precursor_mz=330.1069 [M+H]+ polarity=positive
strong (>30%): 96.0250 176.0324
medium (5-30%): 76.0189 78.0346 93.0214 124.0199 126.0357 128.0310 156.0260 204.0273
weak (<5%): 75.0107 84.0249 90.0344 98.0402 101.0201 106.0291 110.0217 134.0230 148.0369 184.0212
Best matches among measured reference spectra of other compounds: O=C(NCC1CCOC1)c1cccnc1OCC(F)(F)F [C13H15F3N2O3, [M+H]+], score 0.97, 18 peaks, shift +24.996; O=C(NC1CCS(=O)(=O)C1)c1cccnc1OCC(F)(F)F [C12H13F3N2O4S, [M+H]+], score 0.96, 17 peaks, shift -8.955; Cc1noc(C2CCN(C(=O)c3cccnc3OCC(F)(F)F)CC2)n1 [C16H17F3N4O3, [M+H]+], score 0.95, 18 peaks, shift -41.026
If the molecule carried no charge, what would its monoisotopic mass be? 329.0987
Which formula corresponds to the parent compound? C14H14F3N3O3
Fragmentation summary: 204.0273 C8H5F3NO2+, 176.0324 C7H5F3NO+, 156.0260 C7H4F2NO+, 128.0310 C6H4F2N+, 93.0214 C5H3NO+
Proposed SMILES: c1(CN(C)C(=O)c2cccnc2OCC(F)(F)F)cc(C)on1
Which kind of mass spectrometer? Bruker timsTOF Pro 2
Collision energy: 60 eV
CCS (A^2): 164.5
